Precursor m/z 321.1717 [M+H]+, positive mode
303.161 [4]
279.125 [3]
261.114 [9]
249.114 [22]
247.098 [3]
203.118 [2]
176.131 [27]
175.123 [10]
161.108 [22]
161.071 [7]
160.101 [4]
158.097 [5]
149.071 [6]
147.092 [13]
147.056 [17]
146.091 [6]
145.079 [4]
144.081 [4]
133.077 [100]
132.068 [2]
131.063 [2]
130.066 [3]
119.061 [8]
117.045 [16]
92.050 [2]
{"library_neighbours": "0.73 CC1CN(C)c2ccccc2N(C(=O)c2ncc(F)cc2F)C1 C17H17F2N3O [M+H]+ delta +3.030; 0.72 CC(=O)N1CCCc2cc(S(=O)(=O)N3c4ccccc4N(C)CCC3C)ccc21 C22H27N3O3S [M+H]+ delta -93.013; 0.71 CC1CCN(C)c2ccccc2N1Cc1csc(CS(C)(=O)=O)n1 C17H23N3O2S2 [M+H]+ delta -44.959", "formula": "C19H20N4O", "smiles": "O=C(c1ccc(C#N)c(C)n1)N1c2ccccc2N(C)CCC1C", "instrument": "Bruker timsTOF Pro 2", "collision_energy": "40 eV", "ccs": "175.3"}
